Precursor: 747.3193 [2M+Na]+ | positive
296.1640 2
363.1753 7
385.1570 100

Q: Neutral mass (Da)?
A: 362.1664
Q: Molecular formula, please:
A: C19H26N2O3S
Q: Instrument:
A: Bruker timsTOF Pro 2
Q: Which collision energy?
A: 40 eV
Q: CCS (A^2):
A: 271.6
